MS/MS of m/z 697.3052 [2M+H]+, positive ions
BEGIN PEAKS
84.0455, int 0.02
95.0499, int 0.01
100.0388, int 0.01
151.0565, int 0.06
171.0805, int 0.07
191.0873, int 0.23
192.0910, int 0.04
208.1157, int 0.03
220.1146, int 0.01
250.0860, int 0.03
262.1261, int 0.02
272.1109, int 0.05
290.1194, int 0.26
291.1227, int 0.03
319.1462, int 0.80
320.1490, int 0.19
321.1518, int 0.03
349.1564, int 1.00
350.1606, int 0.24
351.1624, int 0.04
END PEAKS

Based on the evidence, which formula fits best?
C18H21FN2O4
Structure, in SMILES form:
O=C(NCCc1cc(F)cc2c1OCOC2)C1CC(=O)N(C2CC2)C1
MS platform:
Bruker timsTOF Pro 2
Collision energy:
stepped 20/40/60 eV
CCS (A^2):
248.4
